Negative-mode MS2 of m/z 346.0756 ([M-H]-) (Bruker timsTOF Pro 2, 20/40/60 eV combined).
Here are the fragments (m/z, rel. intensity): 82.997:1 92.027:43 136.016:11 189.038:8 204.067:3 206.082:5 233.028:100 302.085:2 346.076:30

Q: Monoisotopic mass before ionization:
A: 347.0827
Q: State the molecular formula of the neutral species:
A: C17H17NO5S
Q: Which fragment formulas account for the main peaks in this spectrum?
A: 206.082 C11H12NO3-; 189.038 C11H9OS-; 92.027 C6H4O-
Q: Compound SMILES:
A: O=C(c1cccc(OCc2cccs2)c1)N1CCOCC1C(=O)O
